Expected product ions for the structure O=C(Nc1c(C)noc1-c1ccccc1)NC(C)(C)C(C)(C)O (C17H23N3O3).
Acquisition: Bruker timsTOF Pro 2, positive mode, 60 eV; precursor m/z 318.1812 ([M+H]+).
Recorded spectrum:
77.039 532 C6H5+
79.055 412 C6H7+
83.086 262 C6H11+
85.089 146 C5H11N+
100.113 200 C6H14N+
105.034 999
106.066 967 C7H8N+
134.061 342
